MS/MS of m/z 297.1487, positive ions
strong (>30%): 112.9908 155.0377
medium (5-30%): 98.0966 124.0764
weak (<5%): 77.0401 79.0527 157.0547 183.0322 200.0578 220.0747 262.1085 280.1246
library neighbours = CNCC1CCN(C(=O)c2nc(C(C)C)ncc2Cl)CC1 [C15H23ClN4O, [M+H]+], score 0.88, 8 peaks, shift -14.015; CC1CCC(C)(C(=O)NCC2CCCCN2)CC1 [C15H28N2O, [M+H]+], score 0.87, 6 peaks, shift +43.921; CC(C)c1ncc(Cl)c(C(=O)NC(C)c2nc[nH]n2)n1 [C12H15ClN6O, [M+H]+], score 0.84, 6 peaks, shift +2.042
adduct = [M+H]+
formula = C14H21ClN4O
precursor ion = C14H22ClN4O+
fragments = 280.1246 C14H19ClN3O+, 200.0578 C8H11ClN3O+, 157.0547 C7H10ClN2+, 155.0377 C7H8ClN2+, 124.0764 C7H10NO+, 112.9908 C4H2ClN2+, 98.0966 C6H12N+, 79.0527 C6H7+
neutral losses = H3N (ammonia) to 280.1246
smiles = CC(C)c1ncc(Cl)c(C(=O)N2CCC(CN)CC2)n1
instrument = Bruker timsTOF Pro 2
collision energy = 40 eV
ccs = 165.3
